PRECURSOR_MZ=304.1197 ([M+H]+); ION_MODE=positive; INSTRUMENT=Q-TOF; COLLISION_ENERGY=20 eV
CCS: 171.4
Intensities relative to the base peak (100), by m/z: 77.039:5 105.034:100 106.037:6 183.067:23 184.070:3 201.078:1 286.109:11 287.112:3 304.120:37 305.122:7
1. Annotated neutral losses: H2O (water) to 286.109
2. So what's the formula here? C17H13N5O
3. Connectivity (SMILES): O=C(NCc1nc2c3ccccc3ncn2n1)c1ccccc1
